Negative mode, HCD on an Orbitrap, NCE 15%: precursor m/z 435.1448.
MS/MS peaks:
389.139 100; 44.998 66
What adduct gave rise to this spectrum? [M+HCOO]-
Calc. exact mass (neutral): 390.1459
Which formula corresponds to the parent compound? C19H23ClN4O3
Determine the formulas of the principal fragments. 389.139 C19H22ClN4O3-
Double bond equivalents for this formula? 10
Report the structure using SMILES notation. CN(CC(=O)NC1CC1)C(=O)C1CCN(c2noc3ccc(Cl)cc23)CC1
